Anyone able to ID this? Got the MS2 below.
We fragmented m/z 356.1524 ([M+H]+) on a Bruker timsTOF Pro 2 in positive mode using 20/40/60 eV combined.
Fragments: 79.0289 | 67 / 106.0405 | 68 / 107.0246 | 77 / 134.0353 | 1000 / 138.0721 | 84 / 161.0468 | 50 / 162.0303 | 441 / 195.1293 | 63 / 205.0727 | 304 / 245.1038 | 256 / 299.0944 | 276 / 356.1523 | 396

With [M+H]+ as the ion type, we get M = 356.1524 - 1.0073 = 355.1451.
Formula: C18H18FN5O2, +1.9 ppm, RDBE 12 (one of 58 candidates at 10 ppm).
Product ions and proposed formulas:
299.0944 C15H12FN4O2+, loss of C3H7N
245.1038 C12H13N4O2+, loss of C6H6FN
205.0727 C9H9N4O2+, loss of C9H10FN
162.0303 C7H4N3O2+, loss of C11H15FN2
138.0721 C8H9FN+, loss of C10H10N4O2
134.0353 C6H4N3O+, loss of C12H15FN2O
106.0405 C5H4N3+, loss of C13H15FN2O2
Parts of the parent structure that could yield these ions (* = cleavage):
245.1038 *CCN(CC(*)C)C(=O)c1ccc2[nH]c(=O)[nH]c2n1
162.0303 *C(=O)c1ccc2[nH]c(=O)[nH]c2n1
134.0353 *c1ccc2[nH]c(=O)[nH]c2n1
The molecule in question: 5-[4-(2-fluorophenyl)-3-methylpiperazine-1-carbonyl]-1H,2H,3H-imidazo[4,5-b]pyridin-2-one (C18H18FN5O2), SMILES CC1CN(C(=O)c2ccc3[nH]c(=O)[nH]c3n2)CCN1c1ccccc1F.
